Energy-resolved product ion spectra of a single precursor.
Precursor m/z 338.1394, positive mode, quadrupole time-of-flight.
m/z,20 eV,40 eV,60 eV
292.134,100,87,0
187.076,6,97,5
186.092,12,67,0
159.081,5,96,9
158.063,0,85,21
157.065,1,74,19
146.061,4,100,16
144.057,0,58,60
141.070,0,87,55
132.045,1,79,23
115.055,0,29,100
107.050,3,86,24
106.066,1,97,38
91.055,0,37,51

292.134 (C19H18NO2+) rules the low-energy spectrum, and 115.055 (C9H7+) rules the high-energy one.
adduct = [M+H]+
formula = C20H19NO4
smiles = O=C(O)Cc1cccc(NC(=O)C2CC23CCOc2ccccc23)c1
name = 2-(3-{[(3'R,4S)-2,3-dihydrospiro[1-benzopyran-4,1'-cyclopropan]-3'-yl]amido}phenyl)acetic acid
